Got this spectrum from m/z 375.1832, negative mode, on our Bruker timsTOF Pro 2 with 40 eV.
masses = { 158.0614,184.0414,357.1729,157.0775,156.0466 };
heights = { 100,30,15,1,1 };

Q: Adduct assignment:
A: [M-H]-
Q: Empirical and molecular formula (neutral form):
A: C22H24N4O2
Q: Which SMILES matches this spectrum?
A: O=C(Cc1cc2ccccc2[nH]c1=O)NCC1CCN(c2ccncc2)CC1
